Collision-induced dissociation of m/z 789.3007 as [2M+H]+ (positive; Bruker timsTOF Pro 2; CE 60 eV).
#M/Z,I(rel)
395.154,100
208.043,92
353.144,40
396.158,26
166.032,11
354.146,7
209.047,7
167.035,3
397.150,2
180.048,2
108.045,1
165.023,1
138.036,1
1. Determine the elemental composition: C21H22N4O2S
2. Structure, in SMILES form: C(C)(=O)Nc1ccc(C(=O)Nc2cc(-c3ccccc3C)nn2C)cc1SC
3. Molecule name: 4-acetamido-N-[1-methyl-3-(2-methylphenyl)-1H-pyrazol-5-yl]-3-(methylsulfanyl)benzamide
